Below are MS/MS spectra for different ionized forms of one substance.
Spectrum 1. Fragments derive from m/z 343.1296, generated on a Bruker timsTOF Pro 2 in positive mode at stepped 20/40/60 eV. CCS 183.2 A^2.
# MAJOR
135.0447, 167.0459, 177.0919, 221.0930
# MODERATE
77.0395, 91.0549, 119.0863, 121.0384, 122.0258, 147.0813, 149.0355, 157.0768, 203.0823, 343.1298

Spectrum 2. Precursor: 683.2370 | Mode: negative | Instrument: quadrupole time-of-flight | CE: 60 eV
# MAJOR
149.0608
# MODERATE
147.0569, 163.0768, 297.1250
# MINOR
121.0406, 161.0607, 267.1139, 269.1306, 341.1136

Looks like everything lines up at 342.1223 from 343.1296 as [M+H]+, 342.1221 from 683.2370 as [2M-H]- neutral.
FORMULA: C18H18N2O5
FRAGMENTS: from the [M+H]+ precursor, 221.0930 C11H13N2O3+, 203.0823 C11H11N2O2+, 177.0919 C11H13O2+, 167.0459 C7H7N2O3+, 122.0258 C6H4NO2+
SMILES: CC(C)(CNC(=O)c1cccc(C(=O)O)n1)c1ccc2c(c1)OCO2
